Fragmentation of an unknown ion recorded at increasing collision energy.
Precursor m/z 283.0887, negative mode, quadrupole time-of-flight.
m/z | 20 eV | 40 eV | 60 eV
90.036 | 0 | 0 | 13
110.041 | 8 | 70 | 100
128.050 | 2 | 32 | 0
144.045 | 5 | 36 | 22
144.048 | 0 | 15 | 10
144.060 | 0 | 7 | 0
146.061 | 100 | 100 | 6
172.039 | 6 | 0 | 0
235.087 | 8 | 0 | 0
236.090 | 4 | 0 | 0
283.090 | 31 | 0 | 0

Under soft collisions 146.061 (C9H8NO-) leads; under hard collisions 110.041 (C6H5FN-) leads.
adduct: [M-H]-
fragments: 146.061 C9H8NO-, 144.045 C9H6NO-, 128.050 C9H6N-, 110.041 C6H5FN-
formula: C16H13FN2O2
smiles: O=C1CC(C(=O)Nc2ccccc2F)c2ccccc2N1
